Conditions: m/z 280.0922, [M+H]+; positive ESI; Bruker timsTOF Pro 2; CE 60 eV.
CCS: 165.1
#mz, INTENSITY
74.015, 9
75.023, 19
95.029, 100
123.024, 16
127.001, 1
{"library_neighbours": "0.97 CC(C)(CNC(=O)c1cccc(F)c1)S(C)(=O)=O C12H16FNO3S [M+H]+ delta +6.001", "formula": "C13H14FN3OS", "precursor_ion": "C13H15FN3OS+", "smiles": "Fc1cccc(C(=O)Nc2nc(C(C)(C)C)ns2)c1"}
